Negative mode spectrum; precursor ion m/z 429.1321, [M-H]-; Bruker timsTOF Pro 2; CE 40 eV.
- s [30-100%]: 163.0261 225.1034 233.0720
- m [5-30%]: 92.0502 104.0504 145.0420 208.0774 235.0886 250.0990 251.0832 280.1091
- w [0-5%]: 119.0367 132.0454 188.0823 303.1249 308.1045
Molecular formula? C22H18N6O4
Deduced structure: O=C(Cn1c(-c2ncccn2)noc1=O)Nc1ccccc1C(=O)NCc1ccccc1
